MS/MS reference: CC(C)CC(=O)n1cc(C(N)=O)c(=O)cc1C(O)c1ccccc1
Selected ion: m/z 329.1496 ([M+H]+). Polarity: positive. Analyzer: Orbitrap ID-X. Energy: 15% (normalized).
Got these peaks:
MZ	rel_int	label
227.0820	27	C13H11N2O2+
228.0660	3	C13H10NO3+
245.0924	100	C13H13N2O3+
329.1500	9	C18H21N2O4+
